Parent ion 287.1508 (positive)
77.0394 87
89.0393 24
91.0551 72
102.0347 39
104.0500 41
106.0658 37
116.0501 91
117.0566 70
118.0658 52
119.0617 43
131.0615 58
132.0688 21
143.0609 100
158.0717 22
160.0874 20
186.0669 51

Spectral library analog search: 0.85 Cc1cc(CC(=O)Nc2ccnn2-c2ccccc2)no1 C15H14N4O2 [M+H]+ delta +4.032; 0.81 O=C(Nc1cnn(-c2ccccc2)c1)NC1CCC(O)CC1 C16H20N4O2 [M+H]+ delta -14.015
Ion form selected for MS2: [M+H]+
Neutral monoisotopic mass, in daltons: 286.1430
Top-ranked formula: C15H18N4O2
Which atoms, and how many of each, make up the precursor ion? C15H19N4O2+
Q: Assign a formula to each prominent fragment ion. 186.0669 C10H8N3O+; 160.0874 C9H10N3+; 158.0717 C9H8N3+; 143.0609 C9H7N2+; 77.0394 C6H5+
Candidate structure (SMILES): O=C(NCC1CCOC1)Nc1ccn(-c2ccccc2)n1
Instrument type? Bruker timsTOF Pro 2
Collision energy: 60 eV
Collision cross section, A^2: 168.5
